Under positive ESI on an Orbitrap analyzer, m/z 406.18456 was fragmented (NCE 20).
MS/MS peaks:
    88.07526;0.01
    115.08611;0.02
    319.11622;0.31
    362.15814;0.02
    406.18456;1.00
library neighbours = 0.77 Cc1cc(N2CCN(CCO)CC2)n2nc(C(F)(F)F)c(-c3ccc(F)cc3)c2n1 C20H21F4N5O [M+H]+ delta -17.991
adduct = [M+H]+
candidate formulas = C20H22F3N5O (-0.9 ppm), C19H29F2NO4S (-3.1 ppm), C14H27ClF3N5O3 (+4.5 ppm); 51 CHNOPSFCl formulas within 5 ppm
formula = C20H22F3N5O
fragments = 319.11622 C16H14F3N4+
smiles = Cc1cc(N2CCN(CCO)CC2)n2nc(C(F)(F)F)c(-c3ccccc3)c2n1
name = 2-(4-(5-methyl-3-phenyl-2-(trifluoromethyl)pyrazolo[1,5-a]pyrimidin-7-yl)piperazin-1-yl)ethanol
